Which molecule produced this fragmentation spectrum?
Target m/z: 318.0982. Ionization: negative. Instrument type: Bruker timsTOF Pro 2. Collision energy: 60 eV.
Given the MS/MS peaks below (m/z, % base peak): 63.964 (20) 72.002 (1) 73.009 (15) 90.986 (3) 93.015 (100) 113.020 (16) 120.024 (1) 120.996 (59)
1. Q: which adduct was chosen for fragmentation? [M-H]-
2. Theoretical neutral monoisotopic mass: 319.1054
3. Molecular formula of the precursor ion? C14H18F2NO3S-
4. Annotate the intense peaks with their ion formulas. 120.996 C3H5O3S-; 113.020 C6H3F2-; 90.986 C2H3O2S-; 63.964 O2S-
5. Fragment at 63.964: O2S-
6. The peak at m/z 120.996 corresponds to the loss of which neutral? C11H13F2N
7. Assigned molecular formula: C14H19F2NO3S
8. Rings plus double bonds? 5
9. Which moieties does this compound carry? sulfonamide; benzene ring; aryl fluoride
10. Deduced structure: CC(C)(C)C(NS(=O)(=O)C1COC1)c1ccc(F)cc1F
